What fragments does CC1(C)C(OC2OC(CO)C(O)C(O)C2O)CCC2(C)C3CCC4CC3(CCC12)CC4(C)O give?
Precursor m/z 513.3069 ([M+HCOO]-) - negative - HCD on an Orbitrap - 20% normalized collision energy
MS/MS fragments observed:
44.998 : 999
161.045 : 39
467.299 : 121
513.305 : 654
